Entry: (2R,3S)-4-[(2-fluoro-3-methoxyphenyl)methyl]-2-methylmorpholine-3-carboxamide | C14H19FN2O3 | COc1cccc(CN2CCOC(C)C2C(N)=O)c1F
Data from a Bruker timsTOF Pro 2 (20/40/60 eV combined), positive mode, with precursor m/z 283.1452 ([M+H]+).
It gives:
mz=283.1463 i=19.2 annotation=C14H20FN2O3+ | mz=238.1250 i=74.5 annotation=C13H17FNO2+ | mz=139.0562 i=100.0 annotation=C8H8FO+ | mz=124.0326 i=4.9 annotation=C7H5FO+ | mz=109.0454 i=18.2 annotation=C7H6F+ | mz=105.0339 i=3.0 annotation=C7H5O+ | mz=96.0376 i=12.3 annotation=C6H5F+ | mz=91.0549 i=3.9 | mz=83.0299 i=6.7 annotation=C5H4F+ | mz=77.0392 i=2.1
